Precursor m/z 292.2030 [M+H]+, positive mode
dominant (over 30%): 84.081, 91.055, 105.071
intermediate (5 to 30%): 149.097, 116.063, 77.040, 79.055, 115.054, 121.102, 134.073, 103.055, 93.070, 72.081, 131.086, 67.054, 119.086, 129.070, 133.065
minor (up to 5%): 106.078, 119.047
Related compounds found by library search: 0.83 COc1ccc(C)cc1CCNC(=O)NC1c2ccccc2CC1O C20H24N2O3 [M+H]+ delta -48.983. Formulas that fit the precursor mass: C14H30NO3P (-2.1 ppm), C15H30ClNO2 (-2.7 ppm), C16H25N3O2 (+3.6 ppm), C11H26ClN7 (+6.5 ppm), C13H29N3O2S (-8.0 ppm); 9 CHNOPSFCl formulas within 10 ppm. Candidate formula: C16H25N3O2. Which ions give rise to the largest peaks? 105.071 C8H9+; 91.055 C7H7+; 84.081 C5H10N+. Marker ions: 91.055 = benzyl/tropylium; 77.040 = phenyl. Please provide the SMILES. Cc1cc(CCNC(=O)NCCC2(N)CC2)cc(C)c1O. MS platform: Bruker timsTOF Pro 2. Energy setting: 60 eV. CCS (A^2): 165.6.
